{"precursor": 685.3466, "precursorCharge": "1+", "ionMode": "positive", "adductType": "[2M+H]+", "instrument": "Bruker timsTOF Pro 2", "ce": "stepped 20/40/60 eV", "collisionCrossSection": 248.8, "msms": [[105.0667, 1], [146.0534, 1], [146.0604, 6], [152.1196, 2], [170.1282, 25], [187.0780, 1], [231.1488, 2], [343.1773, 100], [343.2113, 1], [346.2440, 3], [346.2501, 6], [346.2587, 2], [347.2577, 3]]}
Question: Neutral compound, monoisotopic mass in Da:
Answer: 342.1692
Question: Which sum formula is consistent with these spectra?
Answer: C18H22N4O3
Question: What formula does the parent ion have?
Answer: C36H45N8O6+
Question: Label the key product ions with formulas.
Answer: 343.1773 C18H23N4O3+; 170.1282 C8H16N3O+; 146.0604 C9H8NO+
Question: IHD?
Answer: 10
Question: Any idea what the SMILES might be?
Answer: O=C1CC(C(=O)N2CCC(N3CCNC3=O)CC2)c2ccccc2N1
